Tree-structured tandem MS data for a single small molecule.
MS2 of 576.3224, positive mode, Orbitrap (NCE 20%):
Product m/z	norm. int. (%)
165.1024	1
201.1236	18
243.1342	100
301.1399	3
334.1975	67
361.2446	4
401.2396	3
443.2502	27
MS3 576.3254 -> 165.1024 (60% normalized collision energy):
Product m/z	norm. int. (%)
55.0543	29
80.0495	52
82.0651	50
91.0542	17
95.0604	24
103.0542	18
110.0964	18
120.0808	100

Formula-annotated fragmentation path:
C25H46N5O10+ -(C16H33N3O9)-> C9H13N2O+
Precursor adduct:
[M+H]+
Give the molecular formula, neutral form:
C25H45N5O10
SMILES:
CC(=O)N(O)CCCCCNC(=O)CCC(=O)N(O)CCCCCNC(=O)CCC(=O)N(O)CCCCC(=O)O
Identified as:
MFO-1
